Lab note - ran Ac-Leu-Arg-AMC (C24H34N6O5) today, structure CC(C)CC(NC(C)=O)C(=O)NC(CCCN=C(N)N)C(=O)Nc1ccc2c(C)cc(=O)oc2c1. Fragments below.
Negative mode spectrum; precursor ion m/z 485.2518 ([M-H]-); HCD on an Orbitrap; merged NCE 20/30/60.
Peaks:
112.0403; 0.03
136.0517; 0.06
154.0622; 0.06
174.0561; 1.00
226.1560; 0.04
251.1505; 0.06
268.1659; 0.29
288.1353; 0.05
310.1875; 0.03
330.1557; 0.05
443.2287; 0.04
485.2498; 0.53
